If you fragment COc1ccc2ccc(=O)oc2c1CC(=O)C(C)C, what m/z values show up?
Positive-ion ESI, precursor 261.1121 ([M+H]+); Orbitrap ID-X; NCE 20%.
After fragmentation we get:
big peaks (over 30%)	189.054
mid-size peaks (5 to 30%)	243.102 / 261.112
small peaks (up to 5%)	177.055 / 187.039 / 201.055
